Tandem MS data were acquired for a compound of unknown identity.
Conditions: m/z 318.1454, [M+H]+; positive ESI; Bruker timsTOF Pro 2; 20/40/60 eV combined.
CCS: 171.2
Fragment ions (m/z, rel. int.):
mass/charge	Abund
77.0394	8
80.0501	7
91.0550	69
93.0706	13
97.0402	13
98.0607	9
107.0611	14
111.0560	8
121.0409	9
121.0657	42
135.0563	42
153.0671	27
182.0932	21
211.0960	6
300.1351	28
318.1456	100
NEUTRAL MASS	317.1376
PRECURSOR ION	C16H20N3O4+
FRAGMENTS	300.1351 C16H18N3O3+; 153.0671 C7H9N2O2+; 135.0563 C7H7N2O+; 121.0657 C8H9O+; 91.0550 C7H7+
DIAGNOSTIC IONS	77.0394 = phenyl
FORMULA	C16H19N3O4
RDBE	9
SMILES	Cc1ccc(OCC(=O)NC2COCC2Oc2cn[nH]c2)cc1
